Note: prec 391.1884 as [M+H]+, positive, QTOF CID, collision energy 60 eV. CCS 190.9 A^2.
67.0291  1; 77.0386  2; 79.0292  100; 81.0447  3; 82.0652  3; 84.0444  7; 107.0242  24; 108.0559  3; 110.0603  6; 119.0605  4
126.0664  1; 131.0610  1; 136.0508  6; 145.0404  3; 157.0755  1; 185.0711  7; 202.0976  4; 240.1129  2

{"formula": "C21H22N6O2", "rdbe": "14", "smiles": "Cc1cc(Oc2ccccc2)nc(NC2CCN(C(=O)c3cnccn3)CC2)n1"}
